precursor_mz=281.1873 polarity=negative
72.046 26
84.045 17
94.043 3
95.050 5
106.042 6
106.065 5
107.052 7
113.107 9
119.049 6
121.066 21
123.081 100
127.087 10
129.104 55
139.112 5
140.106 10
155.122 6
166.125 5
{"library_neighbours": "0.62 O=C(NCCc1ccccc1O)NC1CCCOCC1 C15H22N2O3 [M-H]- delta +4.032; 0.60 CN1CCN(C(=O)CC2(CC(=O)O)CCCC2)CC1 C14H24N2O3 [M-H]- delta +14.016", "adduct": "[M-H]-", "candidate_formulas": "C15H26N2O3 (+0.8 ppm), C10H27ClN6O (+3.9 ppm), C9H27N6O2P (+4.5 ppm), C15H29ClF2 (+7.1 ppm), C15H26F4 (-8.8 ppm); 11 CHNOPSFCl formulas within 10 ppm", "formula": "C15H26N2O3", "fragments": "140.106 C8H14NO-; 129.104 C6H13N2O-; 127.087 C6H11N2O-; 123.081 C8H11O-; 121.066 C8H9O-; 113.107 C6H13N2-; 84.045 C4H6NO-; 72.046 C3H6NO-", "groups": "carboxylic acid; amide; tertiary amine", "smiles": "C1CN(C)CCN(C(=O)CC2(CC(=O)O)CCCC2)C1", "instrument": "Bruker timsTOF Pro 2", "collision_energy": "60 eV", "ccs": "171.2"}
